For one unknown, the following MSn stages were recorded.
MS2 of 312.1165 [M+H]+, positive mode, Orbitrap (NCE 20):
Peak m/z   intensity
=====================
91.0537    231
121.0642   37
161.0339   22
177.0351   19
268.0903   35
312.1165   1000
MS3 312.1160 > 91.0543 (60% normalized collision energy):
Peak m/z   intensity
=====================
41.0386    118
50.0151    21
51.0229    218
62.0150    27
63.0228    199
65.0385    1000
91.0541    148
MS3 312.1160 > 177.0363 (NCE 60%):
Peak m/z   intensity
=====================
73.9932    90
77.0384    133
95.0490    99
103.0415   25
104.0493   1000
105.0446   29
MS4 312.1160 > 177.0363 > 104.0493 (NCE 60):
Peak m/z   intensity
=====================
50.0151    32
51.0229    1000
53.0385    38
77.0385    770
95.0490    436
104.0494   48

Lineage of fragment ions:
C17H18N3OS+ -(C10H11N3OS)-> C7H7+
formula	C17H17N3OS
smiles	c1ccc(CSc2nnc(-c3ccccc3)n2CCO)cc1
name	2-[3-(benzylsulfanyl)-5-phenyl-4H-1,2,4-triazol-4-yl]ethanol
